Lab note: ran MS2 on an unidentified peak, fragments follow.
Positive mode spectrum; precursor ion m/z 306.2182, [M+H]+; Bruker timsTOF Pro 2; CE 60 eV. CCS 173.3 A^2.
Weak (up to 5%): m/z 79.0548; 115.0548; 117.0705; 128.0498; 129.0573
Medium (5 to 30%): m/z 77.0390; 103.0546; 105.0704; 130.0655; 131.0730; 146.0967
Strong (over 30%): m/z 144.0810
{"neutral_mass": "305.2103", "precursor_ion": "C17H28N3O2+", "fragments": "144.0810 C10H10N+; 130.0655 C9H8N+; 105.0704 C8H9+", "diagnostic_ions": "77.0390 = phenyl", "formula": "C17H27N3O2", "rdbe": "6", "groups": "alcohol; tertiary amine; urea; benzene ring", "name": "3-(1-hydroxyhexan-3-yl)-1-(2-methyl-1,2,3,4-tetrahydroisoquinolin-4-yl)urea", "smiles": "CCCC(CCO)NC(=O)NC1CN(C)Cc2ccccc21"}
